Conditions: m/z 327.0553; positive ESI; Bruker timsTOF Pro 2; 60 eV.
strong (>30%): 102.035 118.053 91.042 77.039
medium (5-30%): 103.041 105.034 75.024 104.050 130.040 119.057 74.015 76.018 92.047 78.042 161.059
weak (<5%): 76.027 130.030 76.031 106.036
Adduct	[M+H]+
Candidate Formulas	C15H10N4O3S (+2.0 ppm), C22H11ClO (-5.6 ppm), C9H18ClF3N2OS2 (-6.4 ppm), C18H12FO3P (-8.5 ppm); 104 CHNOPSFCl formulas within 10 ppm
Formula	C15H10N4O3S
Fragments	118.053 C7H6N2+; 104.050 C7H6N+; 102.035 C7H4N+; 77.039 C6H5+; 75.024 C6H3+
Rdbe	13
Smiles	c1c(C#N)cccc1S(=O)(=O)Nc1nnc(-c2ccccc2)o1
